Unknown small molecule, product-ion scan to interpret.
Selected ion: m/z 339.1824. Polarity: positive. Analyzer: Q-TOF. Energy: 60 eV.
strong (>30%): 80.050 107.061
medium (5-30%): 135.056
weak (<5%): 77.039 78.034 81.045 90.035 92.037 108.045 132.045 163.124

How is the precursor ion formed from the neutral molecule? [M+H]+. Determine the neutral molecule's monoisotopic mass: 338.1743. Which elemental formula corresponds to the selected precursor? C19H23N4O2+. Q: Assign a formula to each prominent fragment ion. 135.056 C7H7N2O+, 107.061 C6H7N2+. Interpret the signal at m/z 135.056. C7H7N2O+. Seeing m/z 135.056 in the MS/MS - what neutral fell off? C12H16N2O. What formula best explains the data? C19H22N4O2. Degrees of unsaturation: 11. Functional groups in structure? amide; benzene ring; pyrazole. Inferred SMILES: CC(C)Cn1ncc(C(=O)NCc2nc3ccccc3o2)c1C1CC1.
